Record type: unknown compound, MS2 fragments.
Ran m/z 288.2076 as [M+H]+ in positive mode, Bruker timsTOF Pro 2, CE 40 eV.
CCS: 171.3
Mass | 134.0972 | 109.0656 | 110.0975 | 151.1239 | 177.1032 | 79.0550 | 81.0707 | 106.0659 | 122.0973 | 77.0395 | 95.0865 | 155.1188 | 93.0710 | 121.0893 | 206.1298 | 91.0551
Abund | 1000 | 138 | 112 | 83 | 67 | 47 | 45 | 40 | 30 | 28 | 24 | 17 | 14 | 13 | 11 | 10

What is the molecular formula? C17H25N3O. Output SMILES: Cc1cnc(CCNC(=O)C2NCC23CCCC3)c(C)c1. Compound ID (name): N-[2-(3,5-dimethylpyridin-2-yl)ethyl]-2-azaspiro[3.4]octane-1-carboxamide.
